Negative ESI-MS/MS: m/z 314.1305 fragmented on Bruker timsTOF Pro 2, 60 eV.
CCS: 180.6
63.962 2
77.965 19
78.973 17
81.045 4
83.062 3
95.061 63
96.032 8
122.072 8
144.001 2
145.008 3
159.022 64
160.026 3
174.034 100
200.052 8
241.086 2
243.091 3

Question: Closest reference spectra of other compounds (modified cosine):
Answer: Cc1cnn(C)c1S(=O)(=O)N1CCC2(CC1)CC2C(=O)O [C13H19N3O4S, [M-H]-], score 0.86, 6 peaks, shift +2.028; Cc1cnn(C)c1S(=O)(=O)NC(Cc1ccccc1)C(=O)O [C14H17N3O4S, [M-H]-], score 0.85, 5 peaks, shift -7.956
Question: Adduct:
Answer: [M-H]-
Question: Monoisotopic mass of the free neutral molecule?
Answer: 315.1365
Question: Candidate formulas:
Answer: C17H18FN3O2 (-1.7 ppm), C9H20ClF2N7O (-2.6 ppm), C12H21N5O3S (+4.0 ppm), C11H25NO7S (+8.3 ppm); 36 CHNOPSFCl formulas within 10 ppm
Question: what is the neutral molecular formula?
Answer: C12H21N5O3S
Question: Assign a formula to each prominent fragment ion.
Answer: 174.034 C5H8N3O2S-; 159.022 C5H7N2O2S-; 95.061 C5H7N2-; 78.973 HNO2S-; 77.965 NO2S-
Question: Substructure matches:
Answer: sulfonamide; urea; pyrrolidine; imidazole
Question: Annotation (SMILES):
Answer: n1c(S(=O)(=O)NC2CCN(C(=O)NCC)C2)cn(C)c1C
